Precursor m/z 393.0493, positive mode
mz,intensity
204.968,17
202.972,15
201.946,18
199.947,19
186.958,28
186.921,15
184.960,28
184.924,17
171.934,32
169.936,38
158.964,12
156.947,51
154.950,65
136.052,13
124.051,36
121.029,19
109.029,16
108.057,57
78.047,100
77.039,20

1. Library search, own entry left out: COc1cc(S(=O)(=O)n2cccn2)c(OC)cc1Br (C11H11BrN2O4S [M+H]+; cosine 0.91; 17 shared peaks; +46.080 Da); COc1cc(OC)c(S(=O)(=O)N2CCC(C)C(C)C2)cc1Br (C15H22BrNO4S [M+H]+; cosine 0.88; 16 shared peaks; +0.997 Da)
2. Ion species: [M+H]+
3. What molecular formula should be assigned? C14H21BrN2O4S
4. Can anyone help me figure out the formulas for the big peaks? 169.936 C6H3BrO+; 154.950 C6H4Br+; 108.057 C7H8O+
5. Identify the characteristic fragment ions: 77.039 = phenyl
6. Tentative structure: CNC1CCN(S(=O)(=O)c2cc(Br)c(OC)cc2OC)CC1
7. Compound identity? 1-(5-bromo-2,4-dimethoxybenzenesulfonyl)-N-methylpiperidin-4-amine
8. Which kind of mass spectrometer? Bruker timsTOF Pro 2
9. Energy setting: 60 eV
10. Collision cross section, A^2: 183.1
